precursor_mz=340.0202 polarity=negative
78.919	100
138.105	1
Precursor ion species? [M-H]-. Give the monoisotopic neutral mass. 341.0263. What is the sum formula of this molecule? C14H16BrNO4. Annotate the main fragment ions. 78.919 Br-. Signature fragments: 78.919 = bromide. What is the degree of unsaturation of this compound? 7. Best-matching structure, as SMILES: COc1ccc(Br)c(C(=O)N2CCC(C)(C(=O)O)C2)c1. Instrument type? Bruker timsTOF Pro 2. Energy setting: 40 eV. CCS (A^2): 167.9.
